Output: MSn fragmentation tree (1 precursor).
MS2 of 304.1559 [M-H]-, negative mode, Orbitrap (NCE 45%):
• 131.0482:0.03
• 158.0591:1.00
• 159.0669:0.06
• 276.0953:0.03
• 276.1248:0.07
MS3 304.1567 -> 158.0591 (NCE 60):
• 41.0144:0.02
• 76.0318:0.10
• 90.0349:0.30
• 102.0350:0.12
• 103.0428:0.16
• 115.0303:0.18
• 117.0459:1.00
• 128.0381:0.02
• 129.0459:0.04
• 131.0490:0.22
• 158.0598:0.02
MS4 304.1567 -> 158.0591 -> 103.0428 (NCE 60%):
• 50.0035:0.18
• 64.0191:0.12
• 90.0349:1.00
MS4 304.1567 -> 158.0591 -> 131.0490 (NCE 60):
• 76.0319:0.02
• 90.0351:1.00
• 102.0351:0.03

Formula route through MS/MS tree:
C18H18N5- -(C10H12N)-> C8H6N4- -(CHN3)-> C7H5N-
C18H18N5- -(C10H12N)-> C8H6N4- -(CHN)-> C7H5N3-
1. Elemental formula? C18H19N5
2. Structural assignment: c1cc(NCc2ccc(C3CCC3)nc2)cc(-c2ncn[nH]2)c1
